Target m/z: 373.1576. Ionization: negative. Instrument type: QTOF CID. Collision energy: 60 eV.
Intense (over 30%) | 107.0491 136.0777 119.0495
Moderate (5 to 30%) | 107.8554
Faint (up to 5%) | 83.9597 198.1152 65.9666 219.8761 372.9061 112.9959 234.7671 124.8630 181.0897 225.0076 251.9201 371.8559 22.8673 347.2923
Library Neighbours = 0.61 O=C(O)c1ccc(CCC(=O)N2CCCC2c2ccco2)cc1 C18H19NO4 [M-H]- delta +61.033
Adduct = [M+HCOO]-
Formula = C16H22F2N2O3
Precursor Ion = C17H23F2N2O5-
Name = 1-{2-[2-(difluoromethoxy)phenyl]ethyl}-3-(2-hydroxycyclohexyl)urea
Smiles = O=C(NCCc1ccccc1OC(F)F)NC1CCCCC1O
